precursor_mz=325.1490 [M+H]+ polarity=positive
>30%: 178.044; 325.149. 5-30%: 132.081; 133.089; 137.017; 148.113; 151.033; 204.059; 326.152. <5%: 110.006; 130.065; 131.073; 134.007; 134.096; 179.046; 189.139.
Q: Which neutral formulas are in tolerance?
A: C18H20N4S (+2.6 ppm), C8H18F2N10S (+3.9 ppm), C10H24N6O2S2 (+4.7 ppm), C12H22ClF5N2 (+7.9 ppm), C17H19F3N2O (-9.9 ppm); 42 CHNOPSFCl formulas within 10 ppm
Q: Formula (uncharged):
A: C18H20N4S
Q: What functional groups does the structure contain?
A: aniline nitrogen, benzene ring, piperazine, thiophene, pyrimidine
Q: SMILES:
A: Cc1cccc(N2CCN(c3ncnc4sccc34)CC2)c1C
Q: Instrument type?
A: Bruker timsTOF Pro 2
Q: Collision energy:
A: stepped 20/40/60 eV
Q: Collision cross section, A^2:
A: 182.3
